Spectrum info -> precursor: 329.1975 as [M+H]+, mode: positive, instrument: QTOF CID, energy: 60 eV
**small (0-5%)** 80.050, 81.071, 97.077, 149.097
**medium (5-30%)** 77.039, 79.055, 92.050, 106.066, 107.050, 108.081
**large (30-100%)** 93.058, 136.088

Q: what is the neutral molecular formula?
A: C18H24N4O2
Q: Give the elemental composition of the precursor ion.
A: C18H25N4O2+
Q: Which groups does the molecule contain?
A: amide, benzene ring
Q: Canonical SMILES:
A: CCCOc1cccc(CC(=O)NC2CCc3nnn(C)c3C2)c1
